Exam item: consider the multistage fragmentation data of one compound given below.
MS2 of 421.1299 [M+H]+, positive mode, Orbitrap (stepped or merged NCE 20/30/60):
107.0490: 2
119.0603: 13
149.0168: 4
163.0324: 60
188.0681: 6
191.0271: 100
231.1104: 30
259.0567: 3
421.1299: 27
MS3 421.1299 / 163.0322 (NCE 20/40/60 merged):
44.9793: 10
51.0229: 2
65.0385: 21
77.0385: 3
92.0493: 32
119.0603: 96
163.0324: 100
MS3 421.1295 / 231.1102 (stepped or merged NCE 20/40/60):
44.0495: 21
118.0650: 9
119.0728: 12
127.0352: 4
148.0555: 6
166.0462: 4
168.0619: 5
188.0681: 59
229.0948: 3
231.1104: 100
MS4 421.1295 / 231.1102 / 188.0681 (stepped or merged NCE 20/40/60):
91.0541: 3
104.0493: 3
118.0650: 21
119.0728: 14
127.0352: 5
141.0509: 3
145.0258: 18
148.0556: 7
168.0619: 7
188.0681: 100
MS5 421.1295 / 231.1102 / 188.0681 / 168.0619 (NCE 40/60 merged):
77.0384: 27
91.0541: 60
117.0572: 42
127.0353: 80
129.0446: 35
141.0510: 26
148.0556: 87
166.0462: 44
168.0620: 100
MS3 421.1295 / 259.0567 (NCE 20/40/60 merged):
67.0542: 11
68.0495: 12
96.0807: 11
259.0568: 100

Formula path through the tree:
C20H20F3N4OS+, minus C12H13F3N2O gives C8H7N2S+
C20H20F3N4OS+, minus C9H6N2OS gives C11H14F3N2+, minus C2H5N gives C9H9F3N+, minus FH gives C9H8F2N+
formula: C20H19F3N4OS
smiles: O=C(CSc1nc2ccccc2[nH]1)N1CCN(c2cccc(C(F)(F)F)c2)CC1
